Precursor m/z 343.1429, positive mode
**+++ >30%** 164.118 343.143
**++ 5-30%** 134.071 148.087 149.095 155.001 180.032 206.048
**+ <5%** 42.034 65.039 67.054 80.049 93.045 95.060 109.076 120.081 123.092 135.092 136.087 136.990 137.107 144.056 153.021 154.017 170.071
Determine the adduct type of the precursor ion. [M+H]+
Formulas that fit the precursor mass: C17H19ClN6 (-1.0 ppm), C13H26O8S (+2.3 ppm), C15H23FN4S2 (+2.4 ppm); 32 CHNOPSFCl formulas within 5 ppm
Molecular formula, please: C17H19ClN6
Note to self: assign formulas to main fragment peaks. 206.048 C10H9ClN3+; 180.032 C8H7ClN3+; 164.118 C9H14N3+; 153.021 C7H6ClN2+; 149.095 C8H11N3+; 148.087 C8H10N3+; 136.990 C6H2ClN2+; 134.071 C7H8N3+
Which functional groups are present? nitrile; pyridine; piperazine; pyrimidine; aryl chloride
Identify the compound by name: 5-Chloro-6-[4-(5-ethyl-6-methylpyrimidin-4-yl)piperazin-1-yl]pyridine-3-carbonitrile
Deduced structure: CCc1c(C)ncnc1N1CCN(c2ncc(C#N)cc2Cl)CC1
Instrument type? Orbitrap ID-X, MSn scans merged into one pseudo-MS2
Energy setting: stepped or merged NCE 15/20/40/45/60
